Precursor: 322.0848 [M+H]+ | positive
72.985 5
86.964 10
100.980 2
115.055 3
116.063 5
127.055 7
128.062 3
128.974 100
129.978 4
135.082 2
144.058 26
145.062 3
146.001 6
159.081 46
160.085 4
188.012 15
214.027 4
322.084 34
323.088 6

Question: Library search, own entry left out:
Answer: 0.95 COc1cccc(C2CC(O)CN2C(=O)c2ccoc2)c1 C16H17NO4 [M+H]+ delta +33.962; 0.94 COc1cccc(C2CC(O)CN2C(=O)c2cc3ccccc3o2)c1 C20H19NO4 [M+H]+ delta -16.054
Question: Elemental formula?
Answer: C16H16ClNO4
Question: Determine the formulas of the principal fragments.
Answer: 188.012 C7H7ClNO3+; 159.081 C11H11O+; 128.974 C5H2ClO2+
Question: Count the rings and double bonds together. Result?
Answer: 9
Question: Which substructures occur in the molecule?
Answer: amide; alcohol; methoxy; benzene ring; pyrrolidine; furan; aryl chloride
Question: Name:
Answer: 1-(2-chlorofuran-3-carbonyl)-5-(3-methoxyphenyl)pyrrolidin-3-ol
Question: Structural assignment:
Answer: COc1cccc(C2CC(O)CN2C(=O)c2ccoc2Cl)c1
Question: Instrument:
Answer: Bruker timsTOF Pro 2
Question: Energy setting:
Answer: 20/40/60 eV combined
Question: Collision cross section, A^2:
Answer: 168.3
